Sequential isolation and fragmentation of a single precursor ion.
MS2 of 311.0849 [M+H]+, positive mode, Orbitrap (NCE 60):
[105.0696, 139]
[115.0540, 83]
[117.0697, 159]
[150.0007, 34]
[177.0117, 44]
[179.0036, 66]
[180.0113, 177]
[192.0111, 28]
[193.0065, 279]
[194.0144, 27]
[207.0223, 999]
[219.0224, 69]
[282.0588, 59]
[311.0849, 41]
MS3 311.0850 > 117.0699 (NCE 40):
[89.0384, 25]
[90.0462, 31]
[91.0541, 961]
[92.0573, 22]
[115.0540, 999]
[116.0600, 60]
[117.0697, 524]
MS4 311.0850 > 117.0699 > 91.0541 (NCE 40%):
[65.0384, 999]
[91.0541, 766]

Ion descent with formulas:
C17H15N2O2S+ -(C8H6N2O2S)-> C9H9+ -(C2H2)-> C7H7+
{"formula": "C17H14N2O2S", "smiles": "c1ccc2c(c1)CCN(c1nc3cc4c(cc3s1)OCO4)C2"}
